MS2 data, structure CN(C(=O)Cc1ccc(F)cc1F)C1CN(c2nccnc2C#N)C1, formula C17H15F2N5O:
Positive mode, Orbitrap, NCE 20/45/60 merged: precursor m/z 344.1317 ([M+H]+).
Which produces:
56.049|3 <C3H6N+>, 58.065|2 <C3H8N+>, 70.065|7 <C4H8N+>, 94.040|2 <C4H4N3+>, 97.039|6, 105.044|5 <C6H5N2+>, 127.035|37 <C7H5F2+>, 132.055|10 <C7H6N3+>, 133.051|8 <C6H5N4+>, 150.066|5, 159.066|93 <C8H7N4+>, 186.073|5 <C9H10F2NO+>, 190.109|6 <C9H12N5+>, 344.132|100 <C17H16F2N5O+>
